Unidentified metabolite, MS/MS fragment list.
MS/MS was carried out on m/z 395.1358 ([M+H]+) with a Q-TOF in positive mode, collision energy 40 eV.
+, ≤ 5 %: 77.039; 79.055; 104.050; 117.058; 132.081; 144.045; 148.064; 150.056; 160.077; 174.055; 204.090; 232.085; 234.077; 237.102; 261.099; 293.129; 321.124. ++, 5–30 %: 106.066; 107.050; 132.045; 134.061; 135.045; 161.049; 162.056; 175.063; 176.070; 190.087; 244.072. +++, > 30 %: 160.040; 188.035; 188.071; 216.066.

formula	C20H18N4O5
smiles	Cc1c(C(=O)NC(C(=O)O)c2ccccc2)nnn1-c1ccc2c(c1)OCCO2
name	2-{[1-(2,3-dihydro-1,4-benzodioxin-6-yl)-5-methyl-1H-1,2,3-triazol-4-yl]formamido}-2-phenylacetic acid
